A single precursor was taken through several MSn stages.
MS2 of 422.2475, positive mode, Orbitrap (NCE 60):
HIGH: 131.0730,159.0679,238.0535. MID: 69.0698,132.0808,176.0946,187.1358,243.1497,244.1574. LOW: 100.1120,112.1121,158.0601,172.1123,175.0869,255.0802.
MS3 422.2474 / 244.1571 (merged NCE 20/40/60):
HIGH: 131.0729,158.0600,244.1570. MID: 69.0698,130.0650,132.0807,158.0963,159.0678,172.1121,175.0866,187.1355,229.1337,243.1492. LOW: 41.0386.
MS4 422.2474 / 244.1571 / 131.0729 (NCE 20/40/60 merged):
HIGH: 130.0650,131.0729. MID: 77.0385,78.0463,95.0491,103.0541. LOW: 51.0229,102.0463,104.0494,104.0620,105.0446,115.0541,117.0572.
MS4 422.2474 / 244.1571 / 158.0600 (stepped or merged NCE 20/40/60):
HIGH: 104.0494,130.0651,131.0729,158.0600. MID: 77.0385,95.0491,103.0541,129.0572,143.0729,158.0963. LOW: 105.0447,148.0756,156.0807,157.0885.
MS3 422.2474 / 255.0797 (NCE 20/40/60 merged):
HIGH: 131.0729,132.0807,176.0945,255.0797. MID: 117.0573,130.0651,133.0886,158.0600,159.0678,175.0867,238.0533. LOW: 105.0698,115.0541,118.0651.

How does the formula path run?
C22H36N3O3S+, minus C7H16NO2S gives C15H20N2O+, minus C6H11NO gives C9H9N+
C22H36N3O3S+, minus C7H16NO2S gives C15H20N2O+, minus C5H12N gives C10H8NO+
C22H36N3O3S+, minus C11H21N gives C11H15N2O3S+
adduct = [M+H]+
formula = C22H35N3O3S
smiles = CC1CCN(C(CNC(=O)c2ccc3c(c2)CCCN3S(C)(=O)=O)C(C)C)CC1
